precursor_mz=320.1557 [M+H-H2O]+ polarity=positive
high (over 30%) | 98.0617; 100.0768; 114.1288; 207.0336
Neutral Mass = 337.1572
Formula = C15H23N5O2S
Fragments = 207.0336 C8H7N4OS+; 114.1288 C7H16N+; 100.0768 C5H10NO+; 98.0617 C5H8NO+
Smiles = CC(C)N(CC(C)(C)O)C(=O)NCc1nc(-c2cccs2)n[nH]1
Instrument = Bruker timsTOF Pro 2
Collision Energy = 20/40 eV combined
Ccs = 184.1
